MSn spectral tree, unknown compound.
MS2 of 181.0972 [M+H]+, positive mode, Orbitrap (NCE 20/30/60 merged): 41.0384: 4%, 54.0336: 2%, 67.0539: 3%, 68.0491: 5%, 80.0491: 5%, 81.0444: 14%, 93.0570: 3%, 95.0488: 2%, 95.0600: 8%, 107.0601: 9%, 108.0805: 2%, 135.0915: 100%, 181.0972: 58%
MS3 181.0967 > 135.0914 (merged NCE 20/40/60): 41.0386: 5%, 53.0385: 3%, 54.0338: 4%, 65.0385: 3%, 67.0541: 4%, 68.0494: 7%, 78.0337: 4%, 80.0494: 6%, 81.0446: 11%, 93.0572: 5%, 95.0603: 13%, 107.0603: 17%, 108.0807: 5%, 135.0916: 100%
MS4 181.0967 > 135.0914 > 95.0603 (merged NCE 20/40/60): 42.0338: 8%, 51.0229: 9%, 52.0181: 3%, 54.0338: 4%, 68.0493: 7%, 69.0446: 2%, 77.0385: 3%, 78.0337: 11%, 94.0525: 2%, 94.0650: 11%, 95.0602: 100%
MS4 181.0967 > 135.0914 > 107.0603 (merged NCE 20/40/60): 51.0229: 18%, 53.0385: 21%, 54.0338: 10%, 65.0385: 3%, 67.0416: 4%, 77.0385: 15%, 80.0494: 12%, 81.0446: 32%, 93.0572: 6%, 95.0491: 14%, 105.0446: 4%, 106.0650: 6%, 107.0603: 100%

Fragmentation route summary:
C9H13N2O2+ -(CH2O2)-> C8H11N2+ -(C3H4)-> C5H7N2+
C9H13N2O2+ -(CH2O2)-> C8H11N2+ -(C2H4)-> C6H7N2+
Question: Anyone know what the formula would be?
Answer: C9H12N2O2
Question: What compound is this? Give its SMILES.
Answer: C(=O)(O)C(C)n1ccc(C2CC2)n1
